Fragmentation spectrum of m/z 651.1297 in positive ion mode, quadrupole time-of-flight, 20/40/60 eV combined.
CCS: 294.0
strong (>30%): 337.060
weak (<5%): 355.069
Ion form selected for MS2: [2M+Na]+
What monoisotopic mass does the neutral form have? 314.0701
Provide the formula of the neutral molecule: C14H13F3N2OS
Determine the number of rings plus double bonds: 8
